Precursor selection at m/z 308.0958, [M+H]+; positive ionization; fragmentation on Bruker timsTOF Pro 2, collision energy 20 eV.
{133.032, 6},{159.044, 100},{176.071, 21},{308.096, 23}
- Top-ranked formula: C15H17NO4S
- Fragment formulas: 176.071 C10H10NO2+; 159.044 C10H7O2+; 133.032 C5H9O2S+
- What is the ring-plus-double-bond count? 8
- Putative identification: 7-methyl-N-(3-methyl-1,1-dioxo-1lambda6-thiolan-3-yl)-1-benzofuran-2-carboxamide
- Structure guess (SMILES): Cc1cccc2cc(C(=O)NC3(C)CCS(=O)(=O)C3)oc12
